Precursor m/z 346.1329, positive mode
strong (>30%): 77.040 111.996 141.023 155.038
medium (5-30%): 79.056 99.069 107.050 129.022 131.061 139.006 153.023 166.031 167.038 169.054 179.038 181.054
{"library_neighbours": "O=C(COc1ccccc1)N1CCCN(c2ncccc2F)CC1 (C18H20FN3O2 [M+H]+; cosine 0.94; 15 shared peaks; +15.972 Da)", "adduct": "[M+H]+", "formula": "C18H20ClN3O2", "smiles": "O=C(COc1ccccc1)N1CCCN(c2ncccc2Cl)CC1", "instrument": "Bruker timsTOF Pro 2", "collision_energy": "60 eV", "ccs": "170.5"}
